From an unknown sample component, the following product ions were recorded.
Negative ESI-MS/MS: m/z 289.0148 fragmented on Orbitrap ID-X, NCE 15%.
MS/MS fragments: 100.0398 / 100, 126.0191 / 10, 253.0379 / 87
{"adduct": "[M+Cl]-", "formula": "C11H11ClN2O3", "smiles": "O=C(Nc1ccc(Cl)cc1)NC1(C(=O)O)CC1"}
